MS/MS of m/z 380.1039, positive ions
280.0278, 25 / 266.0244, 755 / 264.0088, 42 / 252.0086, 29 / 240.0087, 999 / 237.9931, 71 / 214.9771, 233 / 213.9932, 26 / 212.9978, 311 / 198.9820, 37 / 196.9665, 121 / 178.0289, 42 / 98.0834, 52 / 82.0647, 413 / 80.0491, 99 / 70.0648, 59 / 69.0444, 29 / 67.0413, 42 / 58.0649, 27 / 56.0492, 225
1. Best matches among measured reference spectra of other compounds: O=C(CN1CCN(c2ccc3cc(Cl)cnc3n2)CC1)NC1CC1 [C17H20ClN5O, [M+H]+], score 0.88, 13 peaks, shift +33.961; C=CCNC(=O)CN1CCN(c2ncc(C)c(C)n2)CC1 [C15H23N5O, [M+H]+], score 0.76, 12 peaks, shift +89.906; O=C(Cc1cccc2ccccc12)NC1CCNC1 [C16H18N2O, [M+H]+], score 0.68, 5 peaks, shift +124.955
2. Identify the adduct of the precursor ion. [M+H]+
3. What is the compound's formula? C17H19Cl2N5O
4. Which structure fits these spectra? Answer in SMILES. O=C(CN1CCN(c2cnc3cc(Cl)c(Cl)cc3n2)CC1)NC1CC1
5. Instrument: Orbitrap ID-X
6. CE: NCE 60%
